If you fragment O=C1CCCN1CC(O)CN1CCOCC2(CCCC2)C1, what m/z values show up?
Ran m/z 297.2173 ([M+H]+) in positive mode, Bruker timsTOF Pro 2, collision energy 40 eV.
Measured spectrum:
strong (>30%): 142.0866 98.0603
medium (5-30%): 194.1543 124.0761 100.0759
weak (<5%): 70.0657 86.0604
CCS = 169.2
